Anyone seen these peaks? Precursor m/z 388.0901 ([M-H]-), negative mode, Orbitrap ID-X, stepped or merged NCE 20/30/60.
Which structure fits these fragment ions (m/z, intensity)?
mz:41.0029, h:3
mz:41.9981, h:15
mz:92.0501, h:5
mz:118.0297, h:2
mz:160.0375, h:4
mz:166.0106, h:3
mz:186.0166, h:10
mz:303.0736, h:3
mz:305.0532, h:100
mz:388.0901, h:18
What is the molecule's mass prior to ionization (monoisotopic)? 389.0987
Formula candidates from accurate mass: C10H22ClFN7O2PS (+2.0 ppm), C16H19Cl2F2N5 (-3.0 ppm), C18H22Cl2FNO3 (+3.3 ppm), C19H14F3N3O3 (-3.5 ppm), C17H22ClFNO4P (+3.8 ppm); 77 CHNOPSFCl formulas within 5 ppm
Elemental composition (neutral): C19H14F3N3O3
Label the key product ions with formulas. 160.0375 C7H5F3N-, 92.0501 C6H6N-, 41.9981 CNO-
Any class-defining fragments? 41.9981 = cyanate
Report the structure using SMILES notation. Cc1cc(C(=O)Nc2cccc(C(=O)Nc3cccc(C(F)(F)F)c3)c2)on1
